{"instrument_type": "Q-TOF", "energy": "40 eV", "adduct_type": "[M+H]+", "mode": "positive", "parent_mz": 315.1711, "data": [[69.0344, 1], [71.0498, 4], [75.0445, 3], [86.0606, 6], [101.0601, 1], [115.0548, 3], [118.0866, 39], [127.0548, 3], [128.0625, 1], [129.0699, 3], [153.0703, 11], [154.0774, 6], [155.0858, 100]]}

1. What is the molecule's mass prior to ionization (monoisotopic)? 314.1630
2. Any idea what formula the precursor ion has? C18H23N2O3+
3. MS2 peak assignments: 155.0858 C12H11+, 154.0774 C12H10+, 153.0703 C12H9+, 129.0699 C10H9+, 118.0866 C5H12NO2+, 86.0606 C4H8NO+, 75.0445 C3H7O2+, 71.0498 C4H7O+
4. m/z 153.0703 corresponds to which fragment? C12H9+
5. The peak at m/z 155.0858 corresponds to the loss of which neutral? C6H12N2O3
6. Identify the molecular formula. C18H22N2O3
7. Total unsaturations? 9
8. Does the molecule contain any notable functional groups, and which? methoxy; urea; benzene ring
9. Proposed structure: COC1COCC1NC(=O)NC(C)c1cccc2ccccc12
10. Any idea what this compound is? 3-[(3RS,4RS)-4-methoxyoxolan-3-yl]-1-[(1R)-1-(naphthalen-1-yl)ethyl]urea
